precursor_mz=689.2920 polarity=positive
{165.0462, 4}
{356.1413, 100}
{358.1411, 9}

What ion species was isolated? [2M+Na]+. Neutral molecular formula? C17H23N3O2S. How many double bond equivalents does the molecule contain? 8. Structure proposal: n1c(CN(C)C(=O)NC(C)COc2cccc(C)c2)csc1C. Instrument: Bruker timsTOF Pro 2. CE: 20/40/60 eV combined. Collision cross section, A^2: 252.3.
